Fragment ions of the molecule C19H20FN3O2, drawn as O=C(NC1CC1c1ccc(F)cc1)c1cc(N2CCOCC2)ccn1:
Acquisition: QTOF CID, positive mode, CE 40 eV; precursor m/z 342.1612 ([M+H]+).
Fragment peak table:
92.0496 ... 3, 109.0449 ... 3, 115.0545 ... 3, 119.0607 ... 3, 135.0604 ... 7, 135.0922 ... 3, 162.0780 ... 9, 163.0868 ... 100, 181.0976 ... 2, 190.0980 ... 3, 219.1001 ... 4, 324.1503 ... 5
